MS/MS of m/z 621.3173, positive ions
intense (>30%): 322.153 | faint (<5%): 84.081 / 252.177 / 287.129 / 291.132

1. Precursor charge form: [2M+Na]+
2. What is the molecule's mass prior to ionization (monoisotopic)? 299.1634
3. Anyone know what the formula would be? C17H21N3O2
4. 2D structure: CCc1cc(C(=O)NCC2CCOC2c2ccccc2)[nH]n1
5. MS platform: Bruker timsTOF Pro 2
6. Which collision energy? 60 eV
7. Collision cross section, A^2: 236.1
